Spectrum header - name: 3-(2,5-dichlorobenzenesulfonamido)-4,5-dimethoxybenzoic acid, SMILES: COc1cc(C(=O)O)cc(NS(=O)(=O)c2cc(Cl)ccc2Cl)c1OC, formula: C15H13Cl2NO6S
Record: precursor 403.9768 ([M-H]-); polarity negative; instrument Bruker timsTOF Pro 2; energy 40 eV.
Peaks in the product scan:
136.0408[37]
144.9620[36]
180.0304[25]
208.9239[47]
230.0016[20]
265.9713[32]
293.9635[28]
329.9409[100]
CCS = 182.0
